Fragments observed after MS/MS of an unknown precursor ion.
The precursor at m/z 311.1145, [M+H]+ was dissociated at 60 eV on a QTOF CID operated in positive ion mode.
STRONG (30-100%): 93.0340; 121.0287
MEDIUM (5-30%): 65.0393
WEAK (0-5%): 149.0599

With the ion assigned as [M+H]+, the free molecule has mass 311.1145 - 1.0073 = 310.1072.
10 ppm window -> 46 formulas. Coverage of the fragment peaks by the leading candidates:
C16H14N4O3 +2.0 ppm, 100%
C16H22O2S2 +3.6 ppm, 100%
C15H18O7 +6.4 ppm, 100%
Coverage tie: C16H14N4O3 and C15H18O7. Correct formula C16H14N4O3, mass error +2.0 ppm, RDBE 12.
Here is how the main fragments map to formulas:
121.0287 C7H5O2+, loss of C9H10N4O
93.0340 C6H5O+, loss of C10H10N4O2
65.0393 C5H5+, loss of C11H10N4O3
These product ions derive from CCOc1ccc(C(=O)Oc2ccc(-n3cnnn3)cc2)cc1, molecular formula C16H14N4O3.
